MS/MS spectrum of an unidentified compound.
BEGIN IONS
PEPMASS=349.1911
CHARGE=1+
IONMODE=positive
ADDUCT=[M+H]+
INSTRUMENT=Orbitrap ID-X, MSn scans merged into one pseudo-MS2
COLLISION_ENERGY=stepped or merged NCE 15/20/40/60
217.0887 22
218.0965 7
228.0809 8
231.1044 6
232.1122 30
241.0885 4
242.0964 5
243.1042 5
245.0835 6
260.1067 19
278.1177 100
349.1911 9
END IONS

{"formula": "C22H24N2O2", "smiles": "O=C(O)C=Cc1cccc(C(=CCN2CCCC2)c2ccc(C)cc2)n1", "name": "Acrivastine"}
